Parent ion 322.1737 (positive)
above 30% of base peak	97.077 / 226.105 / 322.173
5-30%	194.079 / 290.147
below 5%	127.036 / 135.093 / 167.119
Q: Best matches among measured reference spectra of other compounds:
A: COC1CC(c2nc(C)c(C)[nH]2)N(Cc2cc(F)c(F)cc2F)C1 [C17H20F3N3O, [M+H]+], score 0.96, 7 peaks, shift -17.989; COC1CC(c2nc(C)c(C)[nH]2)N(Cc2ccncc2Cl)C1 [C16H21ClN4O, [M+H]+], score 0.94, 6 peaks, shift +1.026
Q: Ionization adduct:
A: [M+H]+
Q: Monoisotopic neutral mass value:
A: 321.1653
Q: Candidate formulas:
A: C19H25ClFN (+1.5 ppm), C12H27N5OS2 (+2.2 ppm), C17H24FN3S (-3.3 ppm), C17H21F2N3O (+3.6 ppm), C9H23N9O2S (-9.7 ppm); 26 CHNOPSFCl formulas within 10 ppm
Q: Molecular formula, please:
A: C17H21F2N3O
Q: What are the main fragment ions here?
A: 290.147 C16H18F2N3+; 226.105 C12H14F2NO+; 194.079 C11H10F2N+; 97.077 C5H9N2+
Q: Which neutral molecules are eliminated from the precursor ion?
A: CH4O (methanol) to 290.147
Q: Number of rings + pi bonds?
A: 8
Q: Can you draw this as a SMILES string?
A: COC1CC(c2nc(C)c(C)[nH]2)N(Cc2cc(F)ccc2F)C1
Q: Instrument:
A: Bruker timsTOF Pro 2
Q: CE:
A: 20 eV
